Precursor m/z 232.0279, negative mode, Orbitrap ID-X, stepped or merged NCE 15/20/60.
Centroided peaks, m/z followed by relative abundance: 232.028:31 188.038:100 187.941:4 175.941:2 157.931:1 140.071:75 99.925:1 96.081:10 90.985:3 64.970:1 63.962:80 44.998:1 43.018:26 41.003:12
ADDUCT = [M-H]-
NEUTRAL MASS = 233.0358
FORMULA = C8H11NO5S
SMILES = C1C(=O)N2C(C(=O)O)C(C)(C)S(=O)(=O)C12
NAME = Sulbactam
